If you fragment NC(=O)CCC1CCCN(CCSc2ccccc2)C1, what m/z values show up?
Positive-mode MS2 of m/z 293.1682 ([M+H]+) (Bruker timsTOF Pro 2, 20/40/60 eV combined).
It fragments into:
> 77.0394|28 C6H5+
> 91.0549|49 C7H7+
> 103.0548|67
> 104.0625|62 C8H8+
> 109.0111|999 C6H5S+
> 135.0267|283 C8H7S+
> 137.0425|993 C8H9S+
> 183.1495|34 C10H19N2O+
> 293.1692|527 C16H25N2OS+
CCS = 166.9
